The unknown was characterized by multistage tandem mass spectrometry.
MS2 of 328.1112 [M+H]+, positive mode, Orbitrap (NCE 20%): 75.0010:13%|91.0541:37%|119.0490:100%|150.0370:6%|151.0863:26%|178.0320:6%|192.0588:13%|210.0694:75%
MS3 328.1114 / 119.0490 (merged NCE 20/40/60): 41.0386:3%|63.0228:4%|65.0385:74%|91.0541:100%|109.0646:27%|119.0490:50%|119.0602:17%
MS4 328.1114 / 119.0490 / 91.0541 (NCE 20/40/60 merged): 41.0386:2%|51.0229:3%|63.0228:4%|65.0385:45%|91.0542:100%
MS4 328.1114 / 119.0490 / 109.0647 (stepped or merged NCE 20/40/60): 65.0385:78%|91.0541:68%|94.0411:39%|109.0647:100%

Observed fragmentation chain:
C17H18N3O2S+, minus C9H11N3OS gives C8H7O+, minus CO gives C7H7+
{"formula": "C17H17N3O2S", "smiles": "Cc1cccc(C(=O)NC(=S)NNC(=O)Cc2ccccc2)c1"}
